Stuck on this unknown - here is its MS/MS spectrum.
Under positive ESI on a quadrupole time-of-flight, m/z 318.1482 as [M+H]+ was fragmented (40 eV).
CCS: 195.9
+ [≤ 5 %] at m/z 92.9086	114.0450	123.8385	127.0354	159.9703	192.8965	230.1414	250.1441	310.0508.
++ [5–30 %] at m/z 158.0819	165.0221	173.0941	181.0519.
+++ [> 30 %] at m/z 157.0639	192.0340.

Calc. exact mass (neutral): 317.1407
Going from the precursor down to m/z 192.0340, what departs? C7H14N2
Based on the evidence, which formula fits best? C16H20ClN5
Annotated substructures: tertiary amine; benzene ring; pyrrolidine; aryl chloride
SMILES: CN1CC2CN(Cc3ccc(Cl)cc3-n3cncn3)CC2C1
